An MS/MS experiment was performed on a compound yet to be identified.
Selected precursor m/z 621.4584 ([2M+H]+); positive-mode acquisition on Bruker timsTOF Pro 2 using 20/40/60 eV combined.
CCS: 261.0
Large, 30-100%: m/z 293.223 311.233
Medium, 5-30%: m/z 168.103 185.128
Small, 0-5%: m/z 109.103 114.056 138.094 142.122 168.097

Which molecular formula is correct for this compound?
C17H30N2O3
Compound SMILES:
CCC1(O)CCC(NC(=O)N2CCC3(CCCOC3)C2)CC1
Structure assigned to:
N-(4-ethyl-4-hydroxycyclohexyl)-7-oxa-2-azaspiro[4.5]decane-2-carboxamide
